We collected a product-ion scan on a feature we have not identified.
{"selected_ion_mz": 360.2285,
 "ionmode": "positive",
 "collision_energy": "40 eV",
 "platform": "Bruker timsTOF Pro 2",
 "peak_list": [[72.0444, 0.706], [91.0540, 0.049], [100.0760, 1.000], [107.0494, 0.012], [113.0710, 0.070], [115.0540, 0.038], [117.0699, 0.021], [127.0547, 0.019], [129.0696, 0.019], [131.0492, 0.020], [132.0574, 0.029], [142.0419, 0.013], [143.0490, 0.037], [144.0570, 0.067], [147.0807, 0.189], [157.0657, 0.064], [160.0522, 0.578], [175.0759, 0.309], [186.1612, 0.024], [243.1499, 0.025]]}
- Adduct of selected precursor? [M+H]+
- Theoretical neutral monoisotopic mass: 359.2209
- The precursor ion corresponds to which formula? C20H30N3O3+
- What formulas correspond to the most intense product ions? 175.0759 C11H11O2+; 100.0760 C5H10NO+; 72.0444 C3H6NO+
- Fragment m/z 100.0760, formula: C5H10NO+
- Neutral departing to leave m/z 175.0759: C9H19N3O
- Which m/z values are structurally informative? 91.0540 = benzyl/tropylium
- From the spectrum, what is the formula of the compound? C20H29N3O3
- Compute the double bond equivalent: 8
- Which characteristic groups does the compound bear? amide, methoxy, urea, benzene ring, piperazine
- Best-matching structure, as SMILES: CCN(CC)C(=O)N1CCN(C(=O)C2CC2c2cccc(OC)c2)CC1
